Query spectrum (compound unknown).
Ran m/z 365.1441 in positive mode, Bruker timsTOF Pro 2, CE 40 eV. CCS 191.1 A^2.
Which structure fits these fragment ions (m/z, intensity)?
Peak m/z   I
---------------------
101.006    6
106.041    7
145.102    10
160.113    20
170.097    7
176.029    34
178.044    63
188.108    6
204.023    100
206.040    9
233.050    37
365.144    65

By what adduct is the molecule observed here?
[M+H]+
Ion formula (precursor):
C20H21N4OS+
Looking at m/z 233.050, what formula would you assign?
C10H9N4OS+
State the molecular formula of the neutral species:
C20H20N4OS
What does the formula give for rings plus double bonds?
13
List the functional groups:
amide, benzene ring, thiazole, pyrimidine
Output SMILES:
Cc1cc(C)c2c(c1)CN(C(=O)c1sc(-c3ncccn3)nc1C)CC2
